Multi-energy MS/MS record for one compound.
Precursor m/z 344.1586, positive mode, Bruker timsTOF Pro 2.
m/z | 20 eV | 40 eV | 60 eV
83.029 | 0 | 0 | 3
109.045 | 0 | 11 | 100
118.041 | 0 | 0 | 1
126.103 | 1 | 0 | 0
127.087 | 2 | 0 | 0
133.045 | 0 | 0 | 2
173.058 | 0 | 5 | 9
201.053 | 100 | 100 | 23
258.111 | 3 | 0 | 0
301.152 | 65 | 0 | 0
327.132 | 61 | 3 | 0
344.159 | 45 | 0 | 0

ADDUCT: [M+H]+
FORMULA: C16H20F3N3O2
SMILES: NC(=O)N1CCCN(C(=O)c2ccc(CCC(F)(F)F)cc2)CC1
NAME: 4-[4-(3,3,3-trifluoropropyl)benzoyl]-1,4-diazepane-1-carboxamide
